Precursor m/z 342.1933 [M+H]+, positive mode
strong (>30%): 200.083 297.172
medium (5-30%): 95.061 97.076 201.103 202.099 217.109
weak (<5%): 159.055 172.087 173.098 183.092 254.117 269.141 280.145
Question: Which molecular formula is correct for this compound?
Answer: C18H23N5O2
Question: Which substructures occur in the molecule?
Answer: amide, pyridine, pyrazole
Question: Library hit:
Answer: N-(1-carbamoylcyclohexyl)-6-(3,5-dimethyl-1H-pyrazol-1-yl)pyridine-3-carboxamide
Question: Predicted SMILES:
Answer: Cc1cc(C)n(-c2ccc(C(=O)NC3(C(N)=O)CCCCC3)cn2)n1
Question: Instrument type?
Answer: Bruker timsTOF Pro 2
Question: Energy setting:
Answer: 40 eV
Question: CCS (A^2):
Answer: 190.7
